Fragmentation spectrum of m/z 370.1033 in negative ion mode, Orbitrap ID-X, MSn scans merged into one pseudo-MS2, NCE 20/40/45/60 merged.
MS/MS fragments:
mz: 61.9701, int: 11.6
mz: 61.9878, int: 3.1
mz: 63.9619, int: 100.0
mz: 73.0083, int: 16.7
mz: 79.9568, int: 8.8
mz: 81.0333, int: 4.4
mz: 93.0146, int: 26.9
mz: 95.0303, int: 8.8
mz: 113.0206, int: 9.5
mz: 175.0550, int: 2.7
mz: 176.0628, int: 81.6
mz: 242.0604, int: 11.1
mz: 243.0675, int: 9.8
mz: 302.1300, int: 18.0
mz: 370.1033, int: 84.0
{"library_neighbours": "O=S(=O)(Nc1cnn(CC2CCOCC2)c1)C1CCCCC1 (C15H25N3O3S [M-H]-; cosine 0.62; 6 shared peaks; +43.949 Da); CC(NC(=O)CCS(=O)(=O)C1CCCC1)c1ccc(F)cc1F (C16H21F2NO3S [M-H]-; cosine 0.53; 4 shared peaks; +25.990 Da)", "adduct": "[M-H]-", "candidate_formulas": "C20H22NO2PS (-0.8 ppm), C16H19F2N3O3S (-2.5 ppm), C18H17N3O6 (-3.1 ppm), C11H22N3O9P (+3.3 ppm), C14H18F5N3OS (+4.0 ppm); 57 CHNOPSFCl formulas within 5 ppm", "formula": "C16H19F2N3O3S", "fragments": "242.0604 C9H12N3O3S-; 93.0146 C6H2F-; 73.0083 C6H-; 63.9619 O2S-; 61.9701 NOS-", "smiles": "O=S(=O)(Cc1cc(F)ccc1F)Nc1cnn(CC2CCCCO2)c1"}
